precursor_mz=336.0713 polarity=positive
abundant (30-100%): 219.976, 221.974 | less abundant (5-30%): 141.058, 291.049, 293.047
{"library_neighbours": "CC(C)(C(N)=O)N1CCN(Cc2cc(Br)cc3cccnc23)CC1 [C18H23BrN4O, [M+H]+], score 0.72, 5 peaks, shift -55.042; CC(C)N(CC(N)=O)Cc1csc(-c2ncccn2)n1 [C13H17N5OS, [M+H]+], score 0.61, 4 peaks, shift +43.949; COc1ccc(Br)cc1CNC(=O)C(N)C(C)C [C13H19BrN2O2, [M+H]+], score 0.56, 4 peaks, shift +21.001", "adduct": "[M+H]+", "formula": "C15H18BrN3O", "neutral_losses": "CH3NO (formamide (or NH3 + CO)) to 291.049", "groups": "amide, secondary amine, benzene ring, pyridine, aryl bromide", "smiles": "CCC(C)(NCc1cc(Br)cc2cccnc12)C(N)=O", "instrument": "Bruker timsTOF Pro 2", "collision_energy": "40 eV", "ccs": "166.6"}
